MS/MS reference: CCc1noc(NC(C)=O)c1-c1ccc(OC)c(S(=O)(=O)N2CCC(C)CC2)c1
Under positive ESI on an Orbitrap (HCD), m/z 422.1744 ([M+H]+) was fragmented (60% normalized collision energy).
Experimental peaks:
44.049 5
56.049 20
79.054 5
84.080 15
89.038 8
91.054 14
98.096 100
99.104 11
106.065 5
116.049 29
117.033 6
118.065 5
134.060 20
144.044 23
144.080 5
145.028 20
162.055 35
172.039 22
172.075 5
200.070 8
